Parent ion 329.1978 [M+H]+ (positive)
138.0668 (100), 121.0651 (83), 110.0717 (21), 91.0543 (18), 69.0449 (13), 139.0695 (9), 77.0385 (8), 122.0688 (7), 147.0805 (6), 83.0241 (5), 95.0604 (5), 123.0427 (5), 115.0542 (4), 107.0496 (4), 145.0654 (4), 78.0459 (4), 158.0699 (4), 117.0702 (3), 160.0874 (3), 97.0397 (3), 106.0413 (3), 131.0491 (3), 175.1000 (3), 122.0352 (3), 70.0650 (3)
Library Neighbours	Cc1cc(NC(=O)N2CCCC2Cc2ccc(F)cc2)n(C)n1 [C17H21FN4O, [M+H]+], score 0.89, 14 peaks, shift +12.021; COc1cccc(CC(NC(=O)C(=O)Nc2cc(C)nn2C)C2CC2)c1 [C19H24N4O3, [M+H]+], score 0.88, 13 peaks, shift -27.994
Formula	C18H24N4O2
Fragments	138.0668 C6H8N3O+, 121.0651 C8H9O+, 110.0717 C5H8N3+
Name	N-(1,3-dimethyl-1H-pyrazol-5-yl)-2-[(4-methoxyphenyl)methyl]pyrrolidine-1-carboxamide
Smiles	COc1ccc(CC2CCCN2C(=O)Nc2cc(C)nn2C)cc1
Instrument	Bruker timsTOF Pro 2
Collision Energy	60 eV
Ccs	175.9
